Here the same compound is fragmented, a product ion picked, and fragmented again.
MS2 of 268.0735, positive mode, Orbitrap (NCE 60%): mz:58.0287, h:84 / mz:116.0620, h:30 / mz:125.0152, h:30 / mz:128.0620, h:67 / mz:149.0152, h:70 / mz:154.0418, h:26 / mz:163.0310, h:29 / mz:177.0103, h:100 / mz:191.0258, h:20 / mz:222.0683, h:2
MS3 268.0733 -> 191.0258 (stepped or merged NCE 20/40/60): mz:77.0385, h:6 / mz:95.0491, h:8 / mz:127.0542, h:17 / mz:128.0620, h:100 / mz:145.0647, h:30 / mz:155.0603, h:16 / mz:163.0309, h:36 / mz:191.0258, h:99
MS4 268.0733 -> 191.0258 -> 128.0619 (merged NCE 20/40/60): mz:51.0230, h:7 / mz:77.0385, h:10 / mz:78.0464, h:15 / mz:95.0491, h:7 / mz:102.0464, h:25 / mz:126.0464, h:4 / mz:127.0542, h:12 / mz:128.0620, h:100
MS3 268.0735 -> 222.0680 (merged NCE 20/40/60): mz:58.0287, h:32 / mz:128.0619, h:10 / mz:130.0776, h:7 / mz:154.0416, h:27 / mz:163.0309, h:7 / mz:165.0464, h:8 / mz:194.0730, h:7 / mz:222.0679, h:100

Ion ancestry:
C13H15ClNO3+ -(C2H7NO2)-> C11H8ClO+ -(CClO)-> C10H8+
C13H15ClNO3+ -(CH2O2)-> C12H13ClNO+
Q: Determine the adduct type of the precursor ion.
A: [M+H]+
Q: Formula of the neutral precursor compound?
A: C13H14ClNO3
Q: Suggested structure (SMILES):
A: CN1C(=O)CCC(C(=O)O)C1c1cccc(Cl)c1
